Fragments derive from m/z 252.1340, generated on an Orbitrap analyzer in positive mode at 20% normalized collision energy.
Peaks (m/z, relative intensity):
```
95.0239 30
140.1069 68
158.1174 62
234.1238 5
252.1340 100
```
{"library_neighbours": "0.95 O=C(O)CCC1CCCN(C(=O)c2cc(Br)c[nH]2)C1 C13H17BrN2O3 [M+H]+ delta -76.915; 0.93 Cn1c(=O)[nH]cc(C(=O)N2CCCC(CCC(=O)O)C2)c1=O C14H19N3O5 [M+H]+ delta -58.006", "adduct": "[M+H]+", "neutral_mass": "251.1270", "formula": "C12H17N3O3", "fragments": "158.1174 C8H16NO2+, 140.1069 C8H14NO+, 95.0239 C4H3N2O+", "smiles": "O=C(O)CCC1CCN(C(=O)c2cn[nH]c2)CC1"}
